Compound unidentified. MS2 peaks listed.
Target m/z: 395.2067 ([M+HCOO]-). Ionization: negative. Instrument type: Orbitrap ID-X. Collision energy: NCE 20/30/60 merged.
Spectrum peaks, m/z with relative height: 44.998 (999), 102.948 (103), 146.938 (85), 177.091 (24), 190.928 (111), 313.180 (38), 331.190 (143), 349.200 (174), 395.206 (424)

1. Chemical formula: C20H30O5
2. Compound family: Prenol lipids / Diterpenoids
3. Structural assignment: C=C1C(=O)C23C(O)CC4C(C)(C)CCC(O)C4(CO)C2CCC1C3O
4. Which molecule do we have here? kamebakaurin
